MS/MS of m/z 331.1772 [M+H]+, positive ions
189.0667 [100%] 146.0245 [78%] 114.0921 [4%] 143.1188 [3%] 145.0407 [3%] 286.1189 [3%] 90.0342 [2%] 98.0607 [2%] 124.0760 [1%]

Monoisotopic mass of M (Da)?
330.1692
Which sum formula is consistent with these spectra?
C17H22N4O3
Main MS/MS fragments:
189.0667 C10H9N2O2+, 143.1188 C7H15N2O+, 114.0921 C6H12NO+
Structure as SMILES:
CN(C)C(=O)C1CCN(c2nc3ccccc3c(=O)n2CCO)C1
Instrument:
Bruker timsTOF Pro 2
Collision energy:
40 eV
Collision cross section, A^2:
174.9
